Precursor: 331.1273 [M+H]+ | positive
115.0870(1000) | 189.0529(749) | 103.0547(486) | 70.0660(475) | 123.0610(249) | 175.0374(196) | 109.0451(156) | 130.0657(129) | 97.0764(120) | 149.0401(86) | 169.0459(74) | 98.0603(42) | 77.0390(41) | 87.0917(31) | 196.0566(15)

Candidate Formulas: C12H19ClN6O3 (-2.1 ppm), C15H17F3N2O3 (+2.7 ppm), C9H19FN4O8 (+4.0 ppm), C12H24ClFN2O3S (+6.1 ppm); 66 CHNOPSFCl formulas within 10 ppm
Formula: C15H17F3N2O3
Groups: amide, lactam, benzene ring, trifluoromethyl
Smiles: C1CCNC(=O)C1NC(=O)CCc1ccccc1OC(F)(F)F
Instrument: Bruker timsTOF Pro 2
Collision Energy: 40 eV
Ccs: 166.1
